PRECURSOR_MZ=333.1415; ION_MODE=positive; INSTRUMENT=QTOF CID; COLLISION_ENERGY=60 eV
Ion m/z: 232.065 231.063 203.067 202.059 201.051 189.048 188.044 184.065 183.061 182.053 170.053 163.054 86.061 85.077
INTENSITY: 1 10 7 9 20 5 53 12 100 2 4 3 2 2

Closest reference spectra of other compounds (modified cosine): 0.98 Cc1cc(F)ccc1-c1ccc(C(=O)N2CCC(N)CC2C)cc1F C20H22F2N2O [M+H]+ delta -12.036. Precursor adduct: [M+H]+. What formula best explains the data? C18H18F2N2O2. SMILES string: CC(=O)NCCNC(=O)c1ccc(-c2ccc(F)cc2C)c(F)c1. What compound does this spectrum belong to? N-[2-({2,4'-difluoro-2'-methyl-[1,1'-biphenyl]-4-yl}formamido)ethyl]acetamide.
